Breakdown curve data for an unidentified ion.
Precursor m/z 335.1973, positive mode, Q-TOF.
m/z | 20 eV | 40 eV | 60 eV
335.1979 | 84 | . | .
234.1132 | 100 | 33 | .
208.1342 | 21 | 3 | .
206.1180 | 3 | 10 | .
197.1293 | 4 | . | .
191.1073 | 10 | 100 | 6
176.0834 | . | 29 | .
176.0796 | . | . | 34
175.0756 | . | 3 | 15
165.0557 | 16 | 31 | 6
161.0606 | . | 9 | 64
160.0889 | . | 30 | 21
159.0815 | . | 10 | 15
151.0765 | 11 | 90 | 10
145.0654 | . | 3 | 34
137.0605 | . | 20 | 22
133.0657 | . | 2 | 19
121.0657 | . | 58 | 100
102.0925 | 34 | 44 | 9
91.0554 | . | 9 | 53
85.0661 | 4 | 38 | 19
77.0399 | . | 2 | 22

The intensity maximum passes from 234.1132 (C13H16NO3+) at low energy to 121.0657 (C8H9O+) at high energy.
ADDUCT: [M+H]+
FRAGMENTS: 234.1132 C13H16NO3+, 208.1342 C12H18NO2+, 206.1180 C12H16NO2+, 191.1073 C12H15O2+, 176.0834 C11H12O2+, 175.0756 C11H11O2+, 161.0606 C10H9O2+, 160.0889 C11H12O+
FORMULA: C18H26N2O4
SMILES: COc1ccc(OC)c(C2CCCN2C(=O)NCC2CCCO2)c1
